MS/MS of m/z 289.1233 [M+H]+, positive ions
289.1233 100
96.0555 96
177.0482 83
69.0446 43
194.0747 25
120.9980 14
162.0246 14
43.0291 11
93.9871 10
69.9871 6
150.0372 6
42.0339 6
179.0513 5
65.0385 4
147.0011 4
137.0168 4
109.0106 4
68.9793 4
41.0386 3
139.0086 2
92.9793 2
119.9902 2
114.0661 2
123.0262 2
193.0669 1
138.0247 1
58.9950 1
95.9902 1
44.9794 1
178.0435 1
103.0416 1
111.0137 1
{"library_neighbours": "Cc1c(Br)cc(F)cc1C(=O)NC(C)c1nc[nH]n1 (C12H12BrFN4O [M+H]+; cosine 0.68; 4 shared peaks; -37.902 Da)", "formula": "C13H16N6S", "smiles": "CCc1cc2c(NCc3cnn(C)n3)nc(C)nc2s1", "instrument": "Orbitrap ID-X, MSn scans merged into one pseudo-MS2", "collision_energy": "NCE 20/40/45/60 merged"}
